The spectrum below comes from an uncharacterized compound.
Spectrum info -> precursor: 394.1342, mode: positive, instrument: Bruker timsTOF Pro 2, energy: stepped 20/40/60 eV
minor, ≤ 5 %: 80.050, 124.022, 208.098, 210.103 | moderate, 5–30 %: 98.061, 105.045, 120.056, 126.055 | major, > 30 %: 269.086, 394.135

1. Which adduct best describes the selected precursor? [M+H]+
2. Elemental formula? C20H19N5O2S
3. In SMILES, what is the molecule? c1cc(C)ccc1-n1c(SCCN2C(=O)CCC2=O)nnc1-c1ccncc1
